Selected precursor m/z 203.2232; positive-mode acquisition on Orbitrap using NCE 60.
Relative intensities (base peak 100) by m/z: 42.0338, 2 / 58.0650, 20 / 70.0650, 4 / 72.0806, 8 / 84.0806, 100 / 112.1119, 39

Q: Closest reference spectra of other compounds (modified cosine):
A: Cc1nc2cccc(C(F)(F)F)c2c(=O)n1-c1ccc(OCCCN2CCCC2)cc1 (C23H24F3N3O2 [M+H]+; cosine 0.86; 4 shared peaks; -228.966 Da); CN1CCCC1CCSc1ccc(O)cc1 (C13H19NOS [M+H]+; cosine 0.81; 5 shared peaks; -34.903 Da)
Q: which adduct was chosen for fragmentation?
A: [M+H]+
Q: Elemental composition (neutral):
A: C10H26N4
Q: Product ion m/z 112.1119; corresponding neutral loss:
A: C3H13N3
Q: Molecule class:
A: Amines
Q: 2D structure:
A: C(CCNCCCN)CNCCCN
Q: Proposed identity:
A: spermine
Q: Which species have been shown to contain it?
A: Vicia faba, Homo sapiens, Glycine max, among others
